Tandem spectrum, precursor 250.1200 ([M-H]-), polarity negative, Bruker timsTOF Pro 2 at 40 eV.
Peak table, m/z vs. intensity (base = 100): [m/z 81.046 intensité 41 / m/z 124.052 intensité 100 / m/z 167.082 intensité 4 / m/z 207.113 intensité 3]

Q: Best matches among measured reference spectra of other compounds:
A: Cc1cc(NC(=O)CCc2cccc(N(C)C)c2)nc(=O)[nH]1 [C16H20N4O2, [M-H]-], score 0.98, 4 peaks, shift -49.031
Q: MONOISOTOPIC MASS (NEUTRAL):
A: 251.1270
Q: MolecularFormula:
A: C12H17N3O3
Q: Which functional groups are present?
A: amide; pyrimidine
Q: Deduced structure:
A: Cc1cc(NC(=O)CC2CCCCO2)nc(=O)[nH]1
